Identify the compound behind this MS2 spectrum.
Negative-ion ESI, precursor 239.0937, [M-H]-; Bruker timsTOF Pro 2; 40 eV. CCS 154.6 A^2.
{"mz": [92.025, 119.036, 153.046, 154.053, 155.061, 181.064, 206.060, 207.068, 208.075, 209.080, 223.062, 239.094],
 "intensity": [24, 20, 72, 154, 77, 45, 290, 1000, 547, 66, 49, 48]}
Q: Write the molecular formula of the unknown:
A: C13H12N4O
Q: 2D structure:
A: n1c(C#N)cncc1Nc1cccc(COC)c1
